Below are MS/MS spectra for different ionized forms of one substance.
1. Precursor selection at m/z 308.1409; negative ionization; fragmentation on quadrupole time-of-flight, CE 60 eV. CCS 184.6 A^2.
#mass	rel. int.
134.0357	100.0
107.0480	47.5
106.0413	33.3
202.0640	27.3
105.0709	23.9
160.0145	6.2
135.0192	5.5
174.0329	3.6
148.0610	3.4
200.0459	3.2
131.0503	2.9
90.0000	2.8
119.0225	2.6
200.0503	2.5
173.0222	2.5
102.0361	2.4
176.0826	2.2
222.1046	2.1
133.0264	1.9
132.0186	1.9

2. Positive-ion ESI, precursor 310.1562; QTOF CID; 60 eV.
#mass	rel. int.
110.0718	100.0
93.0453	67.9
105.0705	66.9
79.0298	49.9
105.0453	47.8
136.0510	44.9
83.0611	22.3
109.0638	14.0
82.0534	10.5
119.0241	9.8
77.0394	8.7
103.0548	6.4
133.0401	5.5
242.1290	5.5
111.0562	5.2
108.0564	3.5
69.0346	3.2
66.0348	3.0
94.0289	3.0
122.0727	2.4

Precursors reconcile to 309.1482 from 308.1409 as [M-H]-; 309.1489 from 310.1562 as [M+H]+.
Formula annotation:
C18H19N3O2
Determine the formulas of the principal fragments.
from the [M-H]- precursor, 160.0145 C7H2N3O2-, 134.0357 C6H4N3O-, 106.0413 C5H4N3-, 105.0709 C8H9-
Structure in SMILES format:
c1nc(NC(=O)C2CC2)ccc1NC(=O)Cc1ccccc1C
